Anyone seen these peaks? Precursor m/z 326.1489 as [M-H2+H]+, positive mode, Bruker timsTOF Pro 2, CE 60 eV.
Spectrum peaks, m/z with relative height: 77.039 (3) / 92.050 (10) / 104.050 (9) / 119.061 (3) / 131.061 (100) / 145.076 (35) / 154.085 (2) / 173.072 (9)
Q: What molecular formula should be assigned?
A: C18H21N3O3
Q: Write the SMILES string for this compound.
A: COC1CCCCN(CC(=O)N2CCc3c(C#N)cccc32)C1=O
